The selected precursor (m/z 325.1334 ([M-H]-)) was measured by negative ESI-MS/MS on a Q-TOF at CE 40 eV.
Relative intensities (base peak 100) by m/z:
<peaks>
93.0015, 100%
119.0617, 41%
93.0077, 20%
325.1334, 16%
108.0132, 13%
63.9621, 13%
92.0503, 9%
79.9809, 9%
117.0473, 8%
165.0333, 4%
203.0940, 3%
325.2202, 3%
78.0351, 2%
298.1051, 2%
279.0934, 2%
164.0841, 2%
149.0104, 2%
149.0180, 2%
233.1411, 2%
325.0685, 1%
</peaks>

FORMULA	C14H22N4O3S
GROUPS	amide, tertiary amine, sulfonamide, pyridine, piperazine
SMILES	CCS(=O)(=O)NCC(=O)N1CCN(Cc2cccnc2)CC1
NAME	N-(2-oxo-2-{4-[(pyridin-3-yl)methyl]piperazin-1-yl}ethyl)ethane-1-sulfonamide
